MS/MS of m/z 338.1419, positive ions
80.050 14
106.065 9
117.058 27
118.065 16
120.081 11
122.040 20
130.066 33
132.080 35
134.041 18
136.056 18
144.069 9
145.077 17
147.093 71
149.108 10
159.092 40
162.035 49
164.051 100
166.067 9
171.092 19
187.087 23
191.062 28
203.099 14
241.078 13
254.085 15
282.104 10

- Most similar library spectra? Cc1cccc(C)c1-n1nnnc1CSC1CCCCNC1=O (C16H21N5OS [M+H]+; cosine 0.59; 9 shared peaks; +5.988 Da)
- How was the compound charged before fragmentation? [M+H]+
- exact_mass_neutral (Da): 337.1339
- Neutral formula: C18H16FN5O
- Propose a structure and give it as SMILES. O=C(c1cn(-c2ccc(F)cc2)nn1)N1CCCC1c1ccccn1
- MS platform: Bruker timsTOF Pro 2
- CE: 40 eV
- CCS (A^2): 181.2
